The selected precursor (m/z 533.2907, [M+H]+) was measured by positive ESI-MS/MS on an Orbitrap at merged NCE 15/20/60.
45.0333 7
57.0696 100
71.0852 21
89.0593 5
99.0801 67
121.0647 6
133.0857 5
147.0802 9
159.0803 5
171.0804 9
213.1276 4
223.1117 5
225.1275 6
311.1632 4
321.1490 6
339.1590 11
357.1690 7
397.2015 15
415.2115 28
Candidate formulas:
C30H41FO7 (-0.4 ppm), C24H42F2N6OS2 (+0.9 ppm), C31H37FN4O3 (-2.9 ppm), C28H40F4O5 (+4.2 ppm), C26H42F6O2S (+4.6 ppm); 129 CHNOPSFCl formulas within 5 ppm
What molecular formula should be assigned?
C30H41FO7
What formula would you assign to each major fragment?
415.2115 C24H31O6+, 99.0801 C6H11O+, 57.0696 C4H9+
Do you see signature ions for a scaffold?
57.0696 = butyl cation
What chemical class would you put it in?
Lipids and lipid-like molecules > Steroids and steroid derivatives > Pregnane steroids
Proposed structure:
CC(C)(C)CC(=O)OCC(=O)C12OC(C)(C)OC1CC1C3CCC4=CC(=O)C=CC4(C)C3(F)C(O)CC12C
Putative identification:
Triamcinolone hexacetonide
